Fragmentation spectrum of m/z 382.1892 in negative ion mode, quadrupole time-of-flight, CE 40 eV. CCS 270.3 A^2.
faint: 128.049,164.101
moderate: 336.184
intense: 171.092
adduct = [M+HCOO]-
neutral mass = 337.1903
formula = C19H23N5O
groups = amide, benzene ring, pyridine, imidazole
smiles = CC(CNC(=O)c1cc(N(C)C)nc2ccccc12)Cn1ccnc1
